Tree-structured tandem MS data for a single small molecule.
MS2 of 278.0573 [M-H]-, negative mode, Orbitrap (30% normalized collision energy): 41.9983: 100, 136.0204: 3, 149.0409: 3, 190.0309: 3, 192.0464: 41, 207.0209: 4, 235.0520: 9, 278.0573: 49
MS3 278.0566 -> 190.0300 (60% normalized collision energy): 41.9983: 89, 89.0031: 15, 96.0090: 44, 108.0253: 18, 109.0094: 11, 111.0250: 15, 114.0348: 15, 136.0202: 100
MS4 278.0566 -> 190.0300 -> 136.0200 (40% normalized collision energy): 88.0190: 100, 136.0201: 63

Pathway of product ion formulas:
C12H9FN3O4- -(C2H4N2O2)-> C10H5FNO2- -(C3H2O)-> C7H3FNO-
Anyone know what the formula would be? C12H10FN3O4. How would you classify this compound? Imidazolidines. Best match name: Fidarestat. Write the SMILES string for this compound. NC(=O)C1CC2(NC(=O)NC2=O)c2cc(F)ccc2O1.
